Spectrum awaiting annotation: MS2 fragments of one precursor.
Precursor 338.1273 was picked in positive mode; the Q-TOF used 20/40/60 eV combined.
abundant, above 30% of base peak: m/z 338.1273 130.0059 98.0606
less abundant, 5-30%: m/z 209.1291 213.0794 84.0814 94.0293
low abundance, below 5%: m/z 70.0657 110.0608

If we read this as [M+H]+, the neutral should be 338.1273 - 1.0073 = 337.1200 Da.
Accurate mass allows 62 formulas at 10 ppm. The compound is C16H20ClN3O3 (+2.1 ppm, 8 rings plus double bonds).
Explaining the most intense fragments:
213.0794 C10H14ClN2O+, loss of C6H7NO2
209.1291 C11H17N2O2+, loss of C5H4ClNO
130.0059 C5H5ClNO+, loss of C11H16N2O2
98.0606 C5H8NO+, loss of C11H13ClN2O2
94.0293 C5H4NO+, loss of C11H17ClN2O2
84.0814 C5H10N+, loss of C11H11ClN2O3; tetrahydropyridinium (piperidine type)
70.0657 C4H8N+, loss of C12H13ClN2O3
The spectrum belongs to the C16H20ClN3O3 compound O=C1CCCC(C(=O)N2CCC(Oc3cncc(Cl)c3)CC2)N1.
